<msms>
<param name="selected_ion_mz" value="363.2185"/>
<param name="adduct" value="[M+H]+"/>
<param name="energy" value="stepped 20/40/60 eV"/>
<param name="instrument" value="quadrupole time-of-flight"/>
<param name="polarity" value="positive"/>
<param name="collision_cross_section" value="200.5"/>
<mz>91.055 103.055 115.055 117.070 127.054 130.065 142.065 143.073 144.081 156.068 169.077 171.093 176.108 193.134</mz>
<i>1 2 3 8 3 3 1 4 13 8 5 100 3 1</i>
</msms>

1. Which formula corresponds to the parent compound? C22H26N4O
2. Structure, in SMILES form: CC(NCc1cccc(N2CCOCC2)c1)c1ccc(-n2ccnc2)cc1
